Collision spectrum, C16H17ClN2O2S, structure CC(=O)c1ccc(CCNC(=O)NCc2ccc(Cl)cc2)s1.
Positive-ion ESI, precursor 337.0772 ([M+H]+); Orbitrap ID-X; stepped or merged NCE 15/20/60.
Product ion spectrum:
Ion m/z;Rel. Int. (%);ion
43.018;16.3;C2H3O+
111.026;10.4;C6H7S+
125.015;100.0;C7H6Cl+
128.053;6.1;C6H10NS+
142.042;14.2;C7H9ClN+
153.037;17.3;C8H9OS+
170.063;5.2;C8H12NOS+
235.034;8.9;
252.061;4.5;
278.040;3.3;C14H13ClNOS+
295.067;24.6;C14H16ClN2OS+
320.050;16.6;C16H15ClNO2S+
